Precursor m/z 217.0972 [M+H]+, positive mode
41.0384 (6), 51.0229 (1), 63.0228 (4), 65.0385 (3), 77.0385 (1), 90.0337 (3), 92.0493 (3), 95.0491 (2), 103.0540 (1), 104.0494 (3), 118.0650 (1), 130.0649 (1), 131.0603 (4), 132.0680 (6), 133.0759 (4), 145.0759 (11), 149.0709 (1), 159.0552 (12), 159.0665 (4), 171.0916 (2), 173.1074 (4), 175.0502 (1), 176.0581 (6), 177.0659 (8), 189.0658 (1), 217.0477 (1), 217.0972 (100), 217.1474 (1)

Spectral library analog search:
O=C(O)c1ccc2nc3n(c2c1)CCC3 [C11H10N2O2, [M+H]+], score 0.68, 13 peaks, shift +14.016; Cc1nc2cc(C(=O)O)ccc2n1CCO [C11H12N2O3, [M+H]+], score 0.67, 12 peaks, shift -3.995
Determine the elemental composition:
C12H12N2O2
Translate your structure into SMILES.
Cc1nc2cc(C(=O)O)ccc2n1C1CC1
Instrument:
Orbitrap ID-X, MSn scans merged into one pseudo-MS2
Which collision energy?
merged NCE 20/40/45/60
